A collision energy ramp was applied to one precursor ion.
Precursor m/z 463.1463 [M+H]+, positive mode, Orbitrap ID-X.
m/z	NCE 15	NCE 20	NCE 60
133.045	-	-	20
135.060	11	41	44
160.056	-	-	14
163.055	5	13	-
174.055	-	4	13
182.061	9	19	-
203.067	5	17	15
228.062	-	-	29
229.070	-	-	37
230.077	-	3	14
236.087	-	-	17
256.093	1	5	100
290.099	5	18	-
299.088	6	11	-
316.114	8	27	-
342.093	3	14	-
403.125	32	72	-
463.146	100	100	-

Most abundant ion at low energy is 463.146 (C26H21F2N2O4+); at high energy it is 256.093 (C16H12F2N+).
fragments	403.125 C24H17F2N2O2+, 342.093 C19H14F2NO3+, 316.114 C18H16F2NO2+, 299.088 C18H13F2O2+, 290.099 C16H14F2NO2+, 256.093 C16H12F2N+, 236.087 C16H11FN+, 230.077 C14H10F2N+
formula	C26H20F2N2O4
smiles	COC(=O)C1NC(c2ccc(F)cc2)(c2ccc(F)cc2)C2C(=O)N(c3ccccc3)C(=O)C12
name	methyl 3,3-bis(4-fluorophenyl)-4,6-dioxo-5-phenyloctahydropyrrolo[3,4-c]pyrrole-1-carboxylate
